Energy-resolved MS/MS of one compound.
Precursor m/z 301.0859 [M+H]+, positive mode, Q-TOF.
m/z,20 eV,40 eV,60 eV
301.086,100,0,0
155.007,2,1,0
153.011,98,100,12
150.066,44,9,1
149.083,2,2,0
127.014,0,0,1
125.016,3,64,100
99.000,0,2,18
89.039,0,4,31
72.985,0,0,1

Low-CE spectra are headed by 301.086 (C15H14ClN4O+); high-CE spectra are headed by 125.016 (C7H6Cl+).
1. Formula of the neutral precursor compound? C15H13ClN4O
2. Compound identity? 4-chloro-2-methyl-N-{1-methyl-1H,2H,4H-pyrazolo[3,4-b]pyridin-4-ylidene}benzamide
3. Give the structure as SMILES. Cc1cc(Cl)ccc1C(=O)N=c1ccnc2n(C)[nH]cc1-2
